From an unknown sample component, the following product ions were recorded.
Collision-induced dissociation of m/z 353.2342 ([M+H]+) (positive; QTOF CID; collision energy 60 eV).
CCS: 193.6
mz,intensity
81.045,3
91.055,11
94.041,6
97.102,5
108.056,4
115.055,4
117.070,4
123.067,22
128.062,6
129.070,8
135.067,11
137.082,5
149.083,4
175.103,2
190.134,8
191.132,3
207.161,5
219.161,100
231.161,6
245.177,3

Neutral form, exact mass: 352.2263. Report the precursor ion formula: C21H29N4O+. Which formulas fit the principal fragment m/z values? 231.161 C13H19N4+; 219.161 C12H19N4+; 190.134 C11H16N3+; 135.067 C6H7N4+; 129.070 C10H9+; 128.062 C10H8+; 123.067 C5H7N4+; 91.055 C7H7+. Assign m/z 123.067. C5H7N4+. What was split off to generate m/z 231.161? C8H10O. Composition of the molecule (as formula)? C21H28N4O. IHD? 10. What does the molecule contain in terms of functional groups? alcohol; aniline nitrogen; benzene ring; piperidine; pyrimidine. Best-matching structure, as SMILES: CC1(C)CCCN(c2ccnc(N3CC(CO)(c4ccccc4)C3)n2)C1.
